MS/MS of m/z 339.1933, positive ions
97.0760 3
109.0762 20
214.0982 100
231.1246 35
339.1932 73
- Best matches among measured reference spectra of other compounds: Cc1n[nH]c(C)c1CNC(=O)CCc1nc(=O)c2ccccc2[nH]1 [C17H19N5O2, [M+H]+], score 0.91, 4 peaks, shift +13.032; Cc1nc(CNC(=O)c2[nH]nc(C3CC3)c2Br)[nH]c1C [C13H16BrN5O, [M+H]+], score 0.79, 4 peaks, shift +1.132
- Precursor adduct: [M+H]+
- Anyone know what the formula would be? C18H22N6O
- Fragment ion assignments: 231.1246 C12H15N4O+; 214.0982 C12H12N3O+; 109.0762 C6H9N2+
- Enter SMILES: N(Cc1nc(C)c(C)[nH]1)C(=O)c1cnn(-c2ccccn2)c1C(C)C
- Which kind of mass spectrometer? Bruker timsTOF Pro 2
- Which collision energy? 20 eV
- Collision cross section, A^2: 190.3
